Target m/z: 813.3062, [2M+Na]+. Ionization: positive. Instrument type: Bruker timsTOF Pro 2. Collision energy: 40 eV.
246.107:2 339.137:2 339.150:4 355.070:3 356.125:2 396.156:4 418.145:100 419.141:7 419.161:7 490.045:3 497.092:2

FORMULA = C18H20F3N5O2
